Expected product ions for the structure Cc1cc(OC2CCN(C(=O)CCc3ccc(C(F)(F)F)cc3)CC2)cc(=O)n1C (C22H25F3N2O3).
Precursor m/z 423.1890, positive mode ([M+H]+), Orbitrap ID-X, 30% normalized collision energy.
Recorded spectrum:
mz=423.189 int=6 <C22H26F3N2O3+>
mz=403.183 int=4 <C22H25F2N2O3+>
mz=340.115 int=6
mz=284.126 int=22 <C15H17F3NO+>
mz=264.119 int=6 <C15H16F2NO+>
mz=140.070 int=100 <C7H10NO2+>
mz=84.080 int=40 <C5H10N+>
